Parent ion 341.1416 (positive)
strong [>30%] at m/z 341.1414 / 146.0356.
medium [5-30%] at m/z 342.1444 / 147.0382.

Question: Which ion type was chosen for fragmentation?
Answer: [M+H]+
Question: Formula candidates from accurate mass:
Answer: C18H17FN4O2 (+2.3 ppm), C10H18F6N4O2 (+2.7 ppm), C18H20N4OS (-4.3 ppm), C10H22ClFN8S (-5.1 ppm); 60 CHNOPSFCl formulas within 10 ppm
Question: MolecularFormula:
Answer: C18H17FN4O2
Question: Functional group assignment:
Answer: amide; benzene ring; piperidine; pyrazole; pyrimidine; aryl fluoride
Question: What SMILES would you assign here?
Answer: O=C(c1cnn2cccnc12)N1CCC(Oc2cccc(F)c2)CC1
Question: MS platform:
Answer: Bruker timsTOF Pro 2
Question: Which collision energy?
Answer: 20 eV
Question: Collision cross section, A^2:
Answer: 179.4
